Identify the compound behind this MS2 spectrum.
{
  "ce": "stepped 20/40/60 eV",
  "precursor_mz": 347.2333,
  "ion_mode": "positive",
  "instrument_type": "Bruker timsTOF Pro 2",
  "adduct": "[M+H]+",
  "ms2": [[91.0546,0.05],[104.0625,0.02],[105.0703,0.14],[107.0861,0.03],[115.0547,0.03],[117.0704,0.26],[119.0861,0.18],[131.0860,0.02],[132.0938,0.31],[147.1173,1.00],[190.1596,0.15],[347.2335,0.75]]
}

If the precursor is [M+H]+, then M = 347.2333 - 1.0073 = 346.2260 Da.
Tolerance 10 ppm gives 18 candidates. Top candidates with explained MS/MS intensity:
C13H30N8OS -0.9 ppm, 86%
C20H30N2O3 +1.1 ppm, 100%
C18H27FN6 -6.1 ppm, 100%
C16H26N8O +8.9 ppm, 100%
Fragment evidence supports C20H30N2O3 and C18H27FN6 equally; accepted formula C20H30N2O3 at +1.1 ppm with RDBE 7.
Annotated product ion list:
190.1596 C13H20N+, loss of C7H11NO3
147.1173 C11H15+, loss of C9H16N2O3
132.0938 C10H12+, loss of C10H19N2O3
119.0861 C9H11+, loss of C11H20N2O3
117.0704 C9H9+, loss of C11H22N2O3
Fragments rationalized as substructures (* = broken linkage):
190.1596 *CN(C)Cc1ccc(C(C)(C)C)cc1
147.1173 *Cc1ccc(C(C)(C)C)cc1
132.0938 *c1ccc(C(C)(C)C)cc1
Hence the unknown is CN(CC(=O)N1CCC(C(=O)O)CC1)Cc1ccc(C(C)(C)C)cc1, corresponding to C20H30N2O3.
